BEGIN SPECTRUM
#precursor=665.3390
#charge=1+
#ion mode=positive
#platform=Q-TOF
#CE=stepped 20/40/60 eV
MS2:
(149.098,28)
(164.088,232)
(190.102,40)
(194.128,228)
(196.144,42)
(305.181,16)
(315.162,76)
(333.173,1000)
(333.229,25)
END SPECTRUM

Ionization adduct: [2M+H]+. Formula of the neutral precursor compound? C17H21FN4O2. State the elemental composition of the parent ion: C34H43F2N8O4+. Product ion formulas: 315.162 C17H20FN4O+; 196.144 C10H18N3O+; 194.128 C10H16N3O+. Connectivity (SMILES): Fc1ccccc1N1CCCC(Nc2cnn(CCOC)c2)C1=O.
